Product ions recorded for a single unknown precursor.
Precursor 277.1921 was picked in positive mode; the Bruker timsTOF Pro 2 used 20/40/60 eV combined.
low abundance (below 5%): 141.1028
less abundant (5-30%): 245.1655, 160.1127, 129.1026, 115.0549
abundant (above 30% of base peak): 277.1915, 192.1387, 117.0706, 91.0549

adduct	[M+H]+
formula	C16H24N2O2
smiles	COCC(Cc1ccccc1)N(C)CC(=O)NC1CC1
name	N-cyclopropyl-2-[(1-methoxy-3-phenylpropan-2-yl)(methyl)amino]acetamide
